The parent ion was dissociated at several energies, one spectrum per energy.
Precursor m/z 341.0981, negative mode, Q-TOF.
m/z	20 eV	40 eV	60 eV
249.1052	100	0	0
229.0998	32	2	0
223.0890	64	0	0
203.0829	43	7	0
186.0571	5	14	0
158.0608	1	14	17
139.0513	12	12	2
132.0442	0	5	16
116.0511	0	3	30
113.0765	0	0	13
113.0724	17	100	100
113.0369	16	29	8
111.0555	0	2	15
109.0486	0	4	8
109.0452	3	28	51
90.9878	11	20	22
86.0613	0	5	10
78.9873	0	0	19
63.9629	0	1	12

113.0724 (C5H9N2O-) becomes the base peak at high energy, while 249.1052 (C13H14FN2O2-) holds that role at low energy.
Which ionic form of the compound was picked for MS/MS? [M-H]-
Determine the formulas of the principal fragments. 249.1052 C13H14FN2O2-, 223.0890 C11H12FN2O2-, 203.0829 C11H11N2O2-, 158.0608 C10H8NO-, 139.0513 C6H7N2O2-, 132.0442 C8H6NO-, 116.0511 C8H6N-, 113.0724 C5H9N2O-
Which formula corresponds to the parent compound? C15H19FN2O4S
Annotation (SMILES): CC(NC(=O)Cc1ccccc1F)C(=O)N1CCS(=O)(=O)CC1
